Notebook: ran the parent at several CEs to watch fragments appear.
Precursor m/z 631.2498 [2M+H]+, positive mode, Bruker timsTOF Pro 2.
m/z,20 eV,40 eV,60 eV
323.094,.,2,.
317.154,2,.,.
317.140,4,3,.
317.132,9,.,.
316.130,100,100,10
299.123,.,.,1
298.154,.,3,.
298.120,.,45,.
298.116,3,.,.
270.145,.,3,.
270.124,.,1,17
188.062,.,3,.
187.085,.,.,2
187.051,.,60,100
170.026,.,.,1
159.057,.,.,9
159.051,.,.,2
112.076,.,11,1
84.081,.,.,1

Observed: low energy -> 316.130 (C16H18N3O4+) base peak; high energy -> 187.051 (C10H7N2O2+) base peak.
{"fragments": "316.130 C16H18N3O4+; 298.120 C16H16N3O3+; 270.124 C15H16N3O2+; 187.051 C10H7N2O2+; 112.076 C6H10NO+", "formula": "C16H17N3O4", "smiles": "Cc1nc(-c2cccc(C(=O)N3CCCC(C(=O)O)C3)c2)no1", "name": "1-[3-(5-methyl-1,2,4-oxadiazol-3-yl)benzoyl]piperidine-3-carboxylic acid"}
